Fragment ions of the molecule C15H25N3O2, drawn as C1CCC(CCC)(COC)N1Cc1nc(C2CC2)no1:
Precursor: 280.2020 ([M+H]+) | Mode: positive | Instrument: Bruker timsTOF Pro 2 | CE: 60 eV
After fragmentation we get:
> 30 %: 67.054 81.070 82.065 94.066 96.081 108.081 109.089 138.128
CCS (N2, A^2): 168.2
